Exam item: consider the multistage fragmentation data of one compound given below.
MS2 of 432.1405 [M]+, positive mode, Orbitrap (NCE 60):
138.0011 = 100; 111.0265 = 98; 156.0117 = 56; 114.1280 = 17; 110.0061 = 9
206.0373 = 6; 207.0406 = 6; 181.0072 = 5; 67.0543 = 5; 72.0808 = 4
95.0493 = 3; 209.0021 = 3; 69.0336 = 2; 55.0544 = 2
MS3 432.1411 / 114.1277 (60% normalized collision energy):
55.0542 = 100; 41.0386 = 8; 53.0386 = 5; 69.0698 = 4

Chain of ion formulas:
C21H26N3O3S2+, minus C14H10N2O3S2 gives C7H16N+
FORMULA	C21H26N3O3S2+
SMILES	CCC1CCCCN1C(=O)C[N+]1=C2C=CSC2C(=O)N(CCc2cccs2)C1=O
